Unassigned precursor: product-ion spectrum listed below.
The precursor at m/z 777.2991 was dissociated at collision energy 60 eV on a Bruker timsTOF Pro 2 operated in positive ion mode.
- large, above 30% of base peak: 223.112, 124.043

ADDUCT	[2M+H]+
FORMULA	C20H24N2O4S
SMILES	CC1Cc2cc(-c3ccc(CNC(=O)NCCS(C)(=O)=O)cc3)ccc2O1
